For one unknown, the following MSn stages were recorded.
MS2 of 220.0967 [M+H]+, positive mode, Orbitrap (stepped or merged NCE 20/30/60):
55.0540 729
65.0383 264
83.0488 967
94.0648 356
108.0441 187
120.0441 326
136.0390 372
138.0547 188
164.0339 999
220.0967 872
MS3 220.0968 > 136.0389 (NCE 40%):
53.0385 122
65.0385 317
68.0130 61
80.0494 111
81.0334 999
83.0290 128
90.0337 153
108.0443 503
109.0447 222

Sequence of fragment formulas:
C12H14NO3+ -(C5H8O)-> C7H6NO2+
- Give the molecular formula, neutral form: C12H13NO3
- Top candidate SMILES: CC1CC1C(=O)Nc1ccc(C(=O)O)cc1
